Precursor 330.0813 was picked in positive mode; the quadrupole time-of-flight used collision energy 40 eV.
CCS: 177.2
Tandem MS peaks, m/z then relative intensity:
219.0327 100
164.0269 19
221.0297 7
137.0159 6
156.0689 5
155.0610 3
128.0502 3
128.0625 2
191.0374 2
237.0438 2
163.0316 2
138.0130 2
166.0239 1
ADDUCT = [M+H]+
FORMULA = C17H13ClFN3O
SMILES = Cc1c(C(=O)Nc2ccccc2F)n[nH]c1-c1ccc(Cl)cc1
